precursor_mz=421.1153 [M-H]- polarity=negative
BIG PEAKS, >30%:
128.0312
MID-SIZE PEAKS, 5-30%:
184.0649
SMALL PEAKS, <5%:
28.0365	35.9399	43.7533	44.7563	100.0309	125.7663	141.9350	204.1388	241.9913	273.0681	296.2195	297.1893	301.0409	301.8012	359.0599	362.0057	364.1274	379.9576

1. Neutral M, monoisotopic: 422.1224
2. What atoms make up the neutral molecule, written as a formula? C19H20F2N4O3S
3. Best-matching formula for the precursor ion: C19H19F2N4O3S-
4. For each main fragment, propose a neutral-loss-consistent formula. 128.0312 C6H4F2N-
5. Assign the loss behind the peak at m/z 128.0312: C13H15N3O3S
6. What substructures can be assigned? amide; sulfonamide; benzene ring; imidazole; aryl fluoride
7. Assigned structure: CN(C)S(=O)(=O)c1ccc2c(c1)nc(CCC(=O)Nc1ccc(F)c(F)c1)n2C
8. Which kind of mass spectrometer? Bruker timsTOF Pro 2
9. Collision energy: 60 eV
10. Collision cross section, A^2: 210.8
